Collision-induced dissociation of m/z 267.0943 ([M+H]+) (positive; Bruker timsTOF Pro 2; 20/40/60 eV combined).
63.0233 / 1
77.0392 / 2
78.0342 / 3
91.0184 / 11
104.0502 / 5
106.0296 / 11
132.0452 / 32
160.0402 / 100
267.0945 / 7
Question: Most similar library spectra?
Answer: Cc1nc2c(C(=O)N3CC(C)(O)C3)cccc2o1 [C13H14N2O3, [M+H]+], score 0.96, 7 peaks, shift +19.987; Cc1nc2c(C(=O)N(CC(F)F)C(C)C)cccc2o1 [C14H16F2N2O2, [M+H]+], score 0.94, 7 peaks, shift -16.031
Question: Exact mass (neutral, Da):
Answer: 266.0867
Question: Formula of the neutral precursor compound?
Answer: C13H12F2N2O2
Question: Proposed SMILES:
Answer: Cc1nc2c(C(=O)N3CC(F)C(F)C3)cccc2o1
